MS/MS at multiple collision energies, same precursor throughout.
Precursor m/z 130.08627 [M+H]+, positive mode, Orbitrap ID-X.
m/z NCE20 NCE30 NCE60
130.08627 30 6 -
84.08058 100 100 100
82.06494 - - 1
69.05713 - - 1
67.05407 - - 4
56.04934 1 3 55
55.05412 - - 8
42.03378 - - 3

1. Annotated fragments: 84.08058 C5H10N+, 56.04934 C3H6N+
2. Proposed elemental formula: C6H11NO2
3. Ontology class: Organic acids and derivatives > Carboxylic acids and derivatives > Amino acids, peptides, and analogues
4. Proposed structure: O=C(O)C1CCCCN1
5. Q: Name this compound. L-pipecolate
6. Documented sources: Phaseolus vulgaris, Lunaria annua and others
